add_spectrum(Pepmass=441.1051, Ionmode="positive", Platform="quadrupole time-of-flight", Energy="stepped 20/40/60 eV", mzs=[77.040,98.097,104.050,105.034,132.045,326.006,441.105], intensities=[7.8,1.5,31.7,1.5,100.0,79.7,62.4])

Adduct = [M+H]+
Formula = C20H22ClFN2O4S
Groups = amide; sulfonamide; benzene ring; morpholine; aryl fluoride; aryl chloride
Smiles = CC1CN(C(=O)c2ccc(CNS(=O)(=O)c3ccc(F)c(Cl)c3)cc2)CC(C)O1
